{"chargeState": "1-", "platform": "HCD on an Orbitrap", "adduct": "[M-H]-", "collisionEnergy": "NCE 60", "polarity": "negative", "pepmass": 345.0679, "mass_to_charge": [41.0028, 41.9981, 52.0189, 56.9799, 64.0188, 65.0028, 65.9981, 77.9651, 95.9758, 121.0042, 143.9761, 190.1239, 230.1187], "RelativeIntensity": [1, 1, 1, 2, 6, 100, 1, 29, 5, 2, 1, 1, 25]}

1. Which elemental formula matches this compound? C14H19ClN2O4S
2. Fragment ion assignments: 230.1187 C14H16NO2-, 77.9651 NO2S-, 65.0028 C4HO-, 64.0188 C4H2N-
3. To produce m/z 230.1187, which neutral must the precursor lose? ClH2NO2S
4. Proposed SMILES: CC(NC(=O)c1cc(S(N)(=O)=O)c(Cl)o1)C1CC2CCC1C2
